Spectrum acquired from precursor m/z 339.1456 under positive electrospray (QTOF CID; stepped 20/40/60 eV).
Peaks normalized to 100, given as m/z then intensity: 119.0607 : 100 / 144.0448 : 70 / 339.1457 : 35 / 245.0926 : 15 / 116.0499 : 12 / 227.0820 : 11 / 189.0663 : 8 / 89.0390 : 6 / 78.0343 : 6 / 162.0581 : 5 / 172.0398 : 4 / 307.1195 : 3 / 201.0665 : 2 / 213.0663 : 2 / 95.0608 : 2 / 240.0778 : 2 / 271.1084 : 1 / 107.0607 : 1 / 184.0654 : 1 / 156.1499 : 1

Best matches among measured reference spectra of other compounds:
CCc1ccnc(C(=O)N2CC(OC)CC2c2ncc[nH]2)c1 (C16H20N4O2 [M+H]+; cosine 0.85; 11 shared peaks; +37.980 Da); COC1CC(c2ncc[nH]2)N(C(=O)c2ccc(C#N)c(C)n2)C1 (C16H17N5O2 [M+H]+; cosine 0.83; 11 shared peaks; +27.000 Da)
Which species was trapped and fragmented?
[M+H]+
Neutral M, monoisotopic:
338.1379
Formulas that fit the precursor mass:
C18H18N4O3 (+1.3 ppm), C13H19ClN8O (+3.8 ppm), C15H22N4O3S (-8.7 ppm); 56 CHNOPSFCl formulas within 10 ppm
What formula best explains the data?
C18H18N4O3
Assign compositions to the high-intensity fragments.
245.0926 C13H13N2O3+, 144.0448 C9H6NO+, 119.0607 C7H7N2+
Groups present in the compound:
amide, methoxy, benzene ring, pyridine, pyrrolidine, imidazole
Tentative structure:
COC1CC(c2ncc[nH]2)N(C(=O)c2cc(=O)c3ccccc3[nH]2)C1
Exam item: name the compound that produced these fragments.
2-[(4R)-2-(1H-imidazol-2-yl)-4-methoxypyrrolidine-1-carbonyl]-1,4-dihydroquinolin-4-one
